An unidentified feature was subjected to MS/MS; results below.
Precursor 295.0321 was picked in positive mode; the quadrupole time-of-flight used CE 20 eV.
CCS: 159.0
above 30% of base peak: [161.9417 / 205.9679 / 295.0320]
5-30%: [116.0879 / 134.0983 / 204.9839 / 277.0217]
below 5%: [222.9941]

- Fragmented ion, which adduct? [M+H]+
- Best-fit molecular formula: C10H12ClFN2O3S
- Which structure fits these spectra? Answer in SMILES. O=C(c1snc(O)c1Cl)N1CCOC(CCF)C1
